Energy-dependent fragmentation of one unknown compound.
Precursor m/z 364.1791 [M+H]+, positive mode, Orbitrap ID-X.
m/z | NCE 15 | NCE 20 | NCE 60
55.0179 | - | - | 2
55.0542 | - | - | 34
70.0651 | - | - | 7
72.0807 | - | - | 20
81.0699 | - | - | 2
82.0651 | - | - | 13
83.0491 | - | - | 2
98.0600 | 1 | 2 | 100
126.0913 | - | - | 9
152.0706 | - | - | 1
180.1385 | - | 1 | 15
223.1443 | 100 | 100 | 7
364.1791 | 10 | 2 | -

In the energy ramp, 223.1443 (C12H19N2O2+) starts as the base peak and 98.0600 (C5H8NO+) ends as it.
- Which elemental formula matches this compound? C19H26ClN3O2
- Which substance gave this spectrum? N-(5-CHLORO-2-METHYLPHENYL)-4-[2-OXO-2-(PYRROLIDIN-1-YL)ETHYL]PIPERIDINE-1-CARBOXAMIDE
- Give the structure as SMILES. Cc1ccc(Cl)cc1NC(=O)N1CCC(CC(=O)N2CCCC2)CC1
